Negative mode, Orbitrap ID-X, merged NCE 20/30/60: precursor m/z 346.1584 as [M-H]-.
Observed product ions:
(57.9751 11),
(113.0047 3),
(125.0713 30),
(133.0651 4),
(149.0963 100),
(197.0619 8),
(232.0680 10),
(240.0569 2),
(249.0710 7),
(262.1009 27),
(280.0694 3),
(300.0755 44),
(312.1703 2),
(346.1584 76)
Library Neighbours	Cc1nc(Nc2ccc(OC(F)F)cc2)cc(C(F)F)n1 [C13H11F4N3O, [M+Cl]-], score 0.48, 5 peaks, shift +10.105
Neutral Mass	347.1667
Candidate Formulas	C11H28ClFN5O2P (+1.0 ppm), C20H26ClNO2 (+1.4 ppm), C18H25N3O2S (-3.1 ppm), C10H27ClFN7OS (-3.9 ppm), C18H22F5N (-4.5 ppm); 26 CHNOPSFCl formulas within 5 ppm
Formula	C18H25N3O2S
Precursor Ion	C18H24N3O2S-
Smiles	O=C(CCCC)Nc1nnc(COc2ccc(C(C)(C)C)cc2)s1
